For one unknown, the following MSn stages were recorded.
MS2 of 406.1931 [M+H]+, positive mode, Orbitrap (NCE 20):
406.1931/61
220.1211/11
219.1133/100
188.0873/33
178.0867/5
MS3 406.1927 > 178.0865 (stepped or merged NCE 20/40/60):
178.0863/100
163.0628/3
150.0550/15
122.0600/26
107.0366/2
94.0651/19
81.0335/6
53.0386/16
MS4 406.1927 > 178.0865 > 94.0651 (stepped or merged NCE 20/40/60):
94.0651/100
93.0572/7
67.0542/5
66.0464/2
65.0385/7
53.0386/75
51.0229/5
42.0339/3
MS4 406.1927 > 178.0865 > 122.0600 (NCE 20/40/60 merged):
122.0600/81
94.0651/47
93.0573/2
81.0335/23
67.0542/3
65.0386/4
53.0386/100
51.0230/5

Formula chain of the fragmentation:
C24H25FN3O2+ -(C14H13FN2)-> C10H12NO2+ -(C4H4O2)-> C6H8N+
C24H25FN3O2+ -(C14H13FN2)-> C10H12NO2+ -(C3H4O)-> C7H8NO+
{"formula": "C24H24FN3O2", "name": "Adoprazine", "smiles": "Fc1ccc(-c2cncc(CN3CCN(c4cccc5c4OCCO5)CC3)c2)cc1"}
